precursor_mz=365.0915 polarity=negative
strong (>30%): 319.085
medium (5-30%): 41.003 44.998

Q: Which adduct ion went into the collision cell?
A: [M+HCOO]-
Q: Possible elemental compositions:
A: C13H20O7S (+1.0 ppm), C16H17ClN2O3 (+1.6 ppm), C8H21ClN4O5S (+3.7 ppm), C15H22Cl2O3 (-4.1 ppm), C10H18ClN6O2P (+4.9 ppm); 35 CHNOPSFCl formulas within 5 ppm
Q: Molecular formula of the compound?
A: C16H17ClN2O3
Q: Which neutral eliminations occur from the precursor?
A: CH2O2 (formic acid from the adduct) to 319.085
Q: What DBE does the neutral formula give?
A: 9
Q: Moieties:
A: amide; benzene ring; aryl chloride
Q: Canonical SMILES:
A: C1CC(C)(NC(=O)c2cc(-c3cccc(Cl)c3)no2)CCO1
Q: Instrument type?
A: Orbitrap ID-X
Q: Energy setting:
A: stepped or merged NCE 15/20/60
